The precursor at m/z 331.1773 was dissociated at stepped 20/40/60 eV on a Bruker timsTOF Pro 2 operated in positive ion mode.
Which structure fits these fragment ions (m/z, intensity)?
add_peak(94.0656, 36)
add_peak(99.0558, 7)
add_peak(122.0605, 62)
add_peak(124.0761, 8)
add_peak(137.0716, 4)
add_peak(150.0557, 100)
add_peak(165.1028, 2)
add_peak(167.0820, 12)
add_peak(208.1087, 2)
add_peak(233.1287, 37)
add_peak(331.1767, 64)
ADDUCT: [M+H]+
FORMULA: C17H22N4O3
SMILES: Cc1nc(C2CC2)oc1C(=O)NC1CCCC1Oc1cnn(C)c1
